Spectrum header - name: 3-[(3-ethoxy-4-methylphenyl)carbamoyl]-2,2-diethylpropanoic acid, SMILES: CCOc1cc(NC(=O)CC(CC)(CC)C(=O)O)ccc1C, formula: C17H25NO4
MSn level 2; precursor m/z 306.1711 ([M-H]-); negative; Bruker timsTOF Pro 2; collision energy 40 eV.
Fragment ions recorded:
(111.081, 18) C7H11O-
(121.054, 56) C7H7NO-
(122.061, 22) C7H8NO-
(126.031, 3) C6H6O3-
(126.035, 3) C9H4N-
(137.061, 7) C8H9O2-
(148.041, 100) C8H6NO2-
(150.092, 41) C9H12NO-
(155.071, 3) C8H11O3-
(259.125, 3)
(262.180, 5) C16H24NO2-
Collision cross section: 181.2
